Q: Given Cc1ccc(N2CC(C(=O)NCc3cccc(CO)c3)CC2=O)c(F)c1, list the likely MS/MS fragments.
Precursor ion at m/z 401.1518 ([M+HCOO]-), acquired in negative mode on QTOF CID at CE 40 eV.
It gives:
ABUNDANT (over 30%): 218.083 [C12H12NO3-]; 98.025 [C4H4NO2-]
LESS ABUNDANT (5 to 30%): 188.071 [C11H10NO2-]; 190.088
LOW ABUNDANCE (up to 5%): 200.072; 134.062; 216.066 [C12H10NO3-]; 160.075 [C10H10NO-]
Collision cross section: 198.5
